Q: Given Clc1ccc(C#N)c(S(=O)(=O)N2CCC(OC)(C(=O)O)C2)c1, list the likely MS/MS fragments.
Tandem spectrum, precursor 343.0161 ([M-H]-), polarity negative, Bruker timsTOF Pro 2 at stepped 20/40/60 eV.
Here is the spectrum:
135.996:12 151.007:12 199.958:3 214.970:5 235.065:30 299.027:100 343.017:13
